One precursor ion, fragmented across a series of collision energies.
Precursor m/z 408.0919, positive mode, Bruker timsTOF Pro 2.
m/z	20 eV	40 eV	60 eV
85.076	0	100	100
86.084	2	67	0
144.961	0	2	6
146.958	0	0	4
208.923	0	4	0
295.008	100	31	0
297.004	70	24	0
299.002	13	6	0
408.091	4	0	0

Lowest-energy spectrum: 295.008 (C10H13Cl2N2O2S+) on top. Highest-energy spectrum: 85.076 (C4H9N2+) on top.
Precursor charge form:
[M+H]+
What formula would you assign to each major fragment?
295.008 C10H13Cl2N2O2S+; 86.084 C4H10N2+; 85.076 C4H9N2+
MolecularFormula:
C16H23Cl2N3O3S
SMILES:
CCC(CC)NC(=O)N1CCN(S(=O)(=O)c2cc(Cl)ccc2Cl)CC1
